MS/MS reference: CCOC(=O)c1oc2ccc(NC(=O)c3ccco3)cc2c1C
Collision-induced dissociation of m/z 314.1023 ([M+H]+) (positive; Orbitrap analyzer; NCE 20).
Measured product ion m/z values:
95.0122 9 / 174.0544 3 / 212.0702 3 / 218.0809 6 / 242.0806 5 /
246.0760 4 / 286.0710 5 / 314.1022 100
